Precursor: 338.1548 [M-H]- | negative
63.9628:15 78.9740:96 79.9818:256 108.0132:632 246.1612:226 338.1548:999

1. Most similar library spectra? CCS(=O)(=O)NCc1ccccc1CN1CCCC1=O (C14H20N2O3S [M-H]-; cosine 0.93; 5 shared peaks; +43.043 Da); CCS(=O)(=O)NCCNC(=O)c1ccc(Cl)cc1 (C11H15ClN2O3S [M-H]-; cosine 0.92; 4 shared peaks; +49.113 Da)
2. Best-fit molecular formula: C16H25N3O3S
3. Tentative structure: CCS(=O)(=O)NCCNC(=O)c1ccc(CN2CCCC2)cc1
4. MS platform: Bruker timsTOF Pro 2
5. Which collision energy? stepped 20/40/60 eV
6. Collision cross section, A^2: 192.3
